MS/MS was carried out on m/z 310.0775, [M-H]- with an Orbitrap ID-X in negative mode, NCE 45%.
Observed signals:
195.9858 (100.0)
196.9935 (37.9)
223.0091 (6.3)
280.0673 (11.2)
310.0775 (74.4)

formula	C14H18ClN3OS
smiles	Cc1cc(Cl)cc2sc(NCCN3CCOCC3)nc12
